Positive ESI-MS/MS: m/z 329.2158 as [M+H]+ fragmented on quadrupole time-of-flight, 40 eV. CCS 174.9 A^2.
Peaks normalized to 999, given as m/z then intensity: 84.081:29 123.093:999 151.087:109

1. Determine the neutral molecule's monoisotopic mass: 328.2075
2. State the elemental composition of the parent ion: C16H27F2N4O+
3. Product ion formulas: 151.087 C8H11N2O+
4. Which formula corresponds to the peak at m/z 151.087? C8H11N2O+
5. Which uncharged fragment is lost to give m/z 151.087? C8H16F2N2
6. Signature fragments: 84.081 = tetrahydropyridinium (piperidine type)
7. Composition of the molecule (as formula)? C16H26F2N4O
8. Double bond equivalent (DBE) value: 5
9. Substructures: amide; tertiary amine; piperidine; pyrazole
10. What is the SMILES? Cc1n[nH]c(C)c1C(C)C(=O)N1CCC(N(C)CC(F)F)CC1
